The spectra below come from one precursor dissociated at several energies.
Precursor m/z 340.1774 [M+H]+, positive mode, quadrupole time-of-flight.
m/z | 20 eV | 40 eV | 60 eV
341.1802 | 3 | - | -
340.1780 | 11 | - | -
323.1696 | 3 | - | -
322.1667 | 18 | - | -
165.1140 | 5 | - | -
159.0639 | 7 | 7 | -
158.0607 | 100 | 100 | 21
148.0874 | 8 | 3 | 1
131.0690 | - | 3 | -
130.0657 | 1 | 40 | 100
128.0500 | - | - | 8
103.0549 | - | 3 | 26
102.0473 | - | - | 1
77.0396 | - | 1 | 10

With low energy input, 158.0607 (C10H8NO+) is the prominent product ion; with high energy input, 130.0657 (C9H8N+) is.
Which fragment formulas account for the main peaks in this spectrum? 322.1667 C18H20N5O+; 158.0607 C10H8NO+; 130.0657 C9H8N+
Suggest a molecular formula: C18H21N5O2
Top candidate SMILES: Cn1ccc2c(C(=O)NCC3CC(c4nnc[nH]4)CC3O)cccc21
